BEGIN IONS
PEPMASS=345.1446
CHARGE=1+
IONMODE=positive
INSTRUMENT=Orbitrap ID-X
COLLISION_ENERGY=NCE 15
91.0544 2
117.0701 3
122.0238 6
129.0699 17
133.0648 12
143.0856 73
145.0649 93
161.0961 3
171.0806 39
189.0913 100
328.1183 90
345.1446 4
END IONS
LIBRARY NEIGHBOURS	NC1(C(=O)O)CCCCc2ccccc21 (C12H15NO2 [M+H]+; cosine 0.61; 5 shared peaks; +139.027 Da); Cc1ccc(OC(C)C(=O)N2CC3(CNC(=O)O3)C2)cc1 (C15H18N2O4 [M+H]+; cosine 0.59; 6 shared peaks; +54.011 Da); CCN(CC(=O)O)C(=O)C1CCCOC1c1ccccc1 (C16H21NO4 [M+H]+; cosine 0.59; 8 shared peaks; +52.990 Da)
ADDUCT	[M+NH4]+
FORMULA	C18H17NO5
FRAGMENTS	328.1183 C18H18NO5+; 189.0913 C12H13O2+; 171.0806 C12H11O+; 145.0649 C10H9O+; 143.0856 C11H11+; 133.0648 C9H9O+; 129.0699 C10H9+; 122.0238 C6H4NO2+
GROUPS	lactone; nitro; benzene ring
SMILES	C1C(COc2ccccc2[N+](=O)[O-])OC(=O)C1Cc1ccccc1
NAME	3BDO
